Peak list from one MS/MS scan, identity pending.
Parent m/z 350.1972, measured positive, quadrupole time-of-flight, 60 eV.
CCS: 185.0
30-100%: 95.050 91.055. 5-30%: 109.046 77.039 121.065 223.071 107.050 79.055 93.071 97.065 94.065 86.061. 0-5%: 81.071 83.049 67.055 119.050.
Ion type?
[M+H]+
What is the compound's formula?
C19H27NO5
Candidate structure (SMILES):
c1ccc(OCC(=O)NCC(C(=O)O)C2CCOCC2)c(C(C)C)c1
